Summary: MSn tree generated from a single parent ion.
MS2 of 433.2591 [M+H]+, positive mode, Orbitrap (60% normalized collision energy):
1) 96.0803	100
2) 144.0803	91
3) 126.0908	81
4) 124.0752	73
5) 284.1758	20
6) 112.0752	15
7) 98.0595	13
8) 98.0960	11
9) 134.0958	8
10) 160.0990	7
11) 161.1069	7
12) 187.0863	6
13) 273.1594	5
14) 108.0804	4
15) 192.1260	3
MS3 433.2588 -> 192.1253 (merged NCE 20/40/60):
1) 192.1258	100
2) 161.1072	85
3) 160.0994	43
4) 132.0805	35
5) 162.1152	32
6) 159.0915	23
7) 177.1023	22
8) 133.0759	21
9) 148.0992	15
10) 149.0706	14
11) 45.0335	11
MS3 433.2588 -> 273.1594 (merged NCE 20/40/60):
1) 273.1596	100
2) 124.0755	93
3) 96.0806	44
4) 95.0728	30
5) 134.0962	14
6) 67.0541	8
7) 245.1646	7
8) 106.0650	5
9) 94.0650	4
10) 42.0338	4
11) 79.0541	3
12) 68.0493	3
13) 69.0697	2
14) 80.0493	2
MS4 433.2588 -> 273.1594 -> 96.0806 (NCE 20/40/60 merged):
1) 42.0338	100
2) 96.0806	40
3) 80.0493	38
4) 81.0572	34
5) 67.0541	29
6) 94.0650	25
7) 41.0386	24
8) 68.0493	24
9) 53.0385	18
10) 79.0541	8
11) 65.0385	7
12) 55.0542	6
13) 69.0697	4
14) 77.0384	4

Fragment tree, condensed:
C26H33N4O2+ -(C15H17N2O)-> C11H16N2O+
C26H33N4O2+ -(C10H12N2)-> C16H21N2O2+ -(C10H11NO2)-> C6H10N+
What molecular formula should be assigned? C26H32N4O2. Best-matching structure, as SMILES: Cc1cc(C)cc(NC(=O)CN2CCC(C(=O)NCCc3c[nH]c4ccccc34)CC2)c1.
